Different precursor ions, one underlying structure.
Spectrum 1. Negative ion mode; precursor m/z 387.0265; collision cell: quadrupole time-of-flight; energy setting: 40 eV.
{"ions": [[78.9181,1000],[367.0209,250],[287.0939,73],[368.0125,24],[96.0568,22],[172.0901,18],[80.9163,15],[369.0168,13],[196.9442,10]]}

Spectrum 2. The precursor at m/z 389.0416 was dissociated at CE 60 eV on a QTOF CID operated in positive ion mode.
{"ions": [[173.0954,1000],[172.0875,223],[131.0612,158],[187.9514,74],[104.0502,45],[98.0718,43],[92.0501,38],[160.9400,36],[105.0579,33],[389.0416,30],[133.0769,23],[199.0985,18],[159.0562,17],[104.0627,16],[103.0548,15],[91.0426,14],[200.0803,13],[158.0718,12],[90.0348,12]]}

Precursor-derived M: 388.0338 from 387.0265 as [M-H]-, 388.0343 from 389.0416 as [M+H]+.
FORMULA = C17H14BrFN4O
FRAGMENTS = from the [M-H]- precursor, 367.0209 C17H12BrN4O-, 287.0939 C17H11N4O-, 78.9181 Br-
NAME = N-(4-bromo-2-fluorophenyl)-4-(3,5-dimethyl-1H-1,2,4-triazol-1-yl)benzamide
SMILES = Cc1nc(C)n(-c2ccc(C(=O)Nc3ccc(Br)cc3F)cc2)n1
